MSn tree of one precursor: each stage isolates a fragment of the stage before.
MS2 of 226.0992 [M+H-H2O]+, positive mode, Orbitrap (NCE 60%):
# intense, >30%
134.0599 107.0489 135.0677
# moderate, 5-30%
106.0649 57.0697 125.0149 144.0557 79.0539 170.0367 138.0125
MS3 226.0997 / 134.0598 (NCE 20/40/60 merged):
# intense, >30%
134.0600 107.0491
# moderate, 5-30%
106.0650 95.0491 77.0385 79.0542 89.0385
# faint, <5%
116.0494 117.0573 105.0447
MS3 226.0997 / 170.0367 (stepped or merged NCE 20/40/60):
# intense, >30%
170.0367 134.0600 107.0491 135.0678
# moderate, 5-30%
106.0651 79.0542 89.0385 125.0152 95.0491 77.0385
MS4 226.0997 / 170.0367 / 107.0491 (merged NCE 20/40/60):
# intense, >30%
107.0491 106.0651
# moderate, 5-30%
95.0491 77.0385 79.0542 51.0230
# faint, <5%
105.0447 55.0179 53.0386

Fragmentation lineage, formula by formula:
C12H17ClNO+, minus C4H9Cl gives C8H8NO+
C12H17ClNO+, minus C4H8 gives C8H9ClNO+, minus CH2ClN gives C7H7O+
1. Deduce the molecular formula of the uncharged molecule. C12H18ClNO2
2. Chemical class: Halophenols
3. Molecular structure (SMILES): CC(C)(C)NCC(O)c1ccc(O)cc1Cl
4. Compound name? Hoku-81
